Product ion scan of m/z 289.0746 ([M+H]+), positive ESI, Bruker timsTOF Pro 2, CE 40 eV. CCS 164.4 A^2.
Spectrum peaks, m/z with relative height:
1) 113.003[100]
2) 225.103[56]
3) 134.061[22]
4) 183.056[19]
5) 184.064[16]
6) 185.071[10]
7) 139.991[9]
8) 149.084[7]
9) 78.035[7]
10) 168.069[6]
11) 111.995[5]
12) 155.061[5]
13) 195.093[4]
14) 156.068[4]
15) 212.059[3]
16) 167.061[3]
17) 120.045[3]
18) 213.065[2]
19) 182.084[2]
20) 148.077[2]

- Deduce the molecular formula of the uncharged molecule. C15H13ClN2O2
- Inferred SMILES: CC1COc2ccccc2N1C(=O)c1ccncc1Cl
